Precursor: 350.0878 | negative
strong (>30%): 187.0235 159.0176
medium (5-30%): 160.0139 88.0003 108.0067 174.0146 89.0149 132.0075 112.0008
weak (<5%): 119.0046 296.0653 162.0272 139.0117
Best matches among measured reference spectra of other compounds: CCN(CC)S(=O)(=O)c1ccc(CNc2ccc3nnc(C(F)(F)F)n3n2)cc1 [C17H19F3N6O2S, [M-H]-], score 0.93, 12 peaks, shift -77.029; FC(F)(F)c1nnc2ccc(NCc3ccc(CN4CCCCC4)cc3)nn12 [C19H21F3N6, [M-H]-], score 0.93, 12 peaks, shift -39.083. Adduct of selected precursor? [M-H]-. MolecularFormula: C15H12F3N5O2. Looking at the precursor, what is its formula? C15H11F3N5O2-. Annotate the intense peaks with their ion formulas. 187.0235 C6H2F3N4-. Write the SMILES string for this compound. c1cc(C(=O)OC)ccc1CNc1ccc2nnc(C(F)(F)F)n2n1. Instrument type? Bruker timsTOF Pro 2. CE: 40 eV. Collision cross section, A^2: 179.2.
